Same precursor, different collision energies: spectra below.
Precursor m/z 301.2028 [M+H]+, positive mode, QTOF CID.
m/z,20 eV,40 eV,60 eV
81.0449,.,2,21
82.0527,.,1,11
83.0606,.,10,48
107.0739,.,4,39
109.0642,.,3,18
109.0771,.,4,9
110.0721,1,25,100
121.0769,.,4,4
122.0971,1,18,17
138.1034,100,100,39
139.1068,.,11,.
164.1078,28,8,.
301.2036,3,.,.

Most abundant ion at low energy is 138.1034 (C7H12N3+); at high energy it is 110.0721 (C5H8N3+).
- What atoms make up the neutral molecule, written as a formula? C17H24N4O
- What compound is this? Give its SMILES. c1ccc(NC(=O)CC(C)Nc2cnn(CC)c2)c(C)c1C
